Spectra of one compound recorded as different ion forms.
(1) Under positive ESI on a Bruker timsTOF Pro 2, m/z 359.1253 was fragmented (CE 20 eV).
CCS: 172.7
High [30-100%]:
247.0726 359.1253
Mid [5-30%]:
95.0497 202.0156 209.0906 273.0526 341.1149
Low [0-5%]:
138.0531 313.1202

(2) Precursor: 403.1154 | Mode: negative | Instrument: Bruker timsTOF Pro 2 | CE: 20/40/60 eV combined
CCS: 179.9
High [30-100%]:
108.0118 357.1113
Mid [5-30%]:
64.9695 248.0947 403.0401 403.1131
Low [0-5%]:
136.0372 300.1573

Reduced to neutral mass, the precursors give 358.1180 from 359.1253 as [M+H]+, 358.1172 from 403.1154 as [M+HCOO]-.
- MolecularFormula: C13H21F3N2O4S
- Main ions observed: from the [M+HCOO]- precursor, 357.1113 C13H20F3N2O4S-; 108.0118 C2H6NO2S-; 64.9695 HO2S-
- Give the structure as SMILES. CN(C)S(=O)(=O)C1CN(C(=O)C(O)C2CCC2)CC1C(F)(F)F
